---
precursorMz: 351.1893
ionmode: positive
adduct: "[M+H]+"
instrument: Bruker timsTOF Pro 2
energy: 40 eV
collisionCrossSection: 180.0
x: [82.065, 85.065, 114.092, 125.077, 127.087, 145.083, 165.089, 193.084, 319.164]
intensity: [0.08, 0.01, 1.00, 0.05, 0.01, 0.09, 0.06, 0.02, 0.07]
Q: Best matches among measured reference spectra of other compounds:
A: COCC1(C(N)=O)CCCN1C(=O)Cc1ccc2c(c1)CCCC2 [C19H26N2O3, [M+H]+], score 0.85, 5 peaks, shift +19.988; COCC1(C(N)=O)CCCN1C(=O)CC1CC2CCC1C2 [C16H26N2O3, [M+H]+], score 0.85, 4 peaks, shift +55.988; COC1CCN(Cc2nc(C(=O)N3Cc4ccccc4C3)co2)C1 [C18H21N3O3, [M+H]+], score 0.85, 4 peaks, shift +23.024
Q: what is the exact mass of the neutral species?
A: 350.1817
Q: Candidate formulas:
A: C16H25F3N2O3 (+0.8 ppm), C19H24F2N2O2 (+4.1 ppm), C13H26N4O7 (+5.4 ppm); 42 CHNOPSFCl formulas within 10 ppm
Q: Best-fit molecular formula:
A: C16H25F3N2O3
Q: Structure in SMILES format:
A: COCC1(C(N)=O)CCCN1C(=O)CC1CCC(C(F)(F)F)CC1
